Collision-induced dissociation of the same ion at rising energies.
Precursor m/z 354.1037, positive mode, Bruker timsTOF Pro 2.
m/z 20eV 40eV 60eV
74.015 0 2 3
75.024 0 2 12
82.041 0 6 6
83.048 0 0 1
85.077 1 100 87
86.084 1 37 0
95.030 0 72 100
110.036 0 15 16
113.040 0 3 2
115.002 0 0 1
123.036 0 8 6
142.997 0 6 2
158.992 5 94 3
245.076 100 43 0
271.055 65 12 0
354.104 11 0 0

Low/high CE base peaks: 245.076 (C10H14FN2O2S+) / 95.030 (C6H4F+).
- Which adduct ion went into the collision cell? [M+H]+
- Suggest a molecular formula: C14H16FN5O3S
- Elucidated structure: O=C(Nc1cn[nH]c1)N1CCN(S(=O)(=O)c2ccc(F)cc2)CC1
